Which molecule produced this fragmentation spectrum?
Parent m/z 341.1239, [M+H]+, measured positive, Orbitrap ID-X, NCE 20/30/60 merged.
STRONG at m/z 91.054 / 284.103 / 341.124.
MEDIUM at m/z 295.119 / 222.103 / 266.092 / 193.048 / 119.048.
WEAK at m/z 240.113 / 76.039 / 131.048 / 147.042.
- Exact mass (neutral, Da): 340.1172
- Deduce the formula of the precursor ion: C17H17N4O4+
- Assign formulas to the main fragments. 295.119 C16H15N4O2+; 266.092 C15H12N3O2+; 222.103 C14H12N3+; 119.048 C6H5N3+; 91.054 C7H7+
- What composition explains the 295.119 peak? C16H15N4O2+
- In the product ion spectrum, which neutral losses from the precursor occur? CH2O2 (formic acid (or H2O + CO)) to 295.119; C2H5NO2 (glycine) to 266.092
- Indicative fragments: 91.054 = benzyl/tropylium
- What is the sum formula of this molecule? C17H16N4O4
- Calculate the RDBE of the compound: 12
- Which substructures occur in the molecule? carboxylic acid; amide; benzene ring; pyridine
- Elucidated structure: O=C(O)CNC(=O)c1c(=O)cc(CCc2ccccc2)n2[nH]cnc12
- Name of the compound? Enarodustat
